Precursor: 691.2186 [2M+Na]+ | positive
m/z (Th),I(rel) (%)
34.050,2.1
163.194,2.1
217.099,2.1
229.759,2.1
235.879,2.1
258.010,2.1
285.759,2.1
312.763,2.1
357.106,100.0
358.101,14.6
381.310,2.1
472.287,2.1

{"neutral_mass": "334.1151", "formula": "C17H19FN2O2S", "groups": "amide, methoxy, benzene ring, thiazole, aryl fluoride", "smiles": "COc1ccc(F)cc1CC(=O)NC(c1nc(C)cs1)C1CC1", "name": "N-[cyclopropyl(4-methyl-1,3-thiazol-2-yl)methyl]-2-(5-fluoro-2-methoxyphenyl)acetamide", "instrument": "Bruker timsTOF Pro 2", "collision_energy": "40 eV", "ccs": "247.1"}
